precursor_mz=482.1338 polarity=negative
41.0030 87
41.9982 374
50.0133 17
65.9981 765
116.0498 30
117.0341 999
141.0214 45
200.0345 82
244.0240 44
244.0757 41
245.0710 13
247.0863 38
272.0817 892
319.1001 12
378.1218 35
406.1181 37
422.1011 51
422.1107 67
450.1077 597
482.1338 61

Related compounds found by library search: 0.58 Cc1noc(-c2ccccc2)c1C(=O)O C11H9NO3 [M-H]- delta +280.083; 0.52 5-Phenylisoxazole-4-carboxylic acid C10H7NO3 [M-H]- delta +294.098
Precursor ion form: [M-H]-
Possible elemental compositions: C30H23ClFNO2 (+1.9 ppm), C22H27ClFN3O4S (+3.3 ppm), C19H22F5N3O6 (-3.7 ppm), C27H21N3O6 (-4.1 ppm), C14H28F3N5O6S2 (-4.6 ppm); 169 CHNOPSFCl formulas within 5 ppm
Molecular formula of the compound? C27H21N3O6
Major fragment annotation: 450.1077 C26H16N3O5-, 272.0817 C17H10N3O-, 117.0341 C8H5O-
What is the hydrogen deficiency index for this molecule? 19
Predicted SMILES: COC(=O)c1ccc(C(=O)OC)c(NC(=O)c2c(-c3ccccc3)c(-c3ccccc3)n[nH]c2=O)c1
Instrument: Orbitrap ID-X, MSn scans merged into one pseudo-MS2
Which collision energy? NCE 20/30/40/60 merged
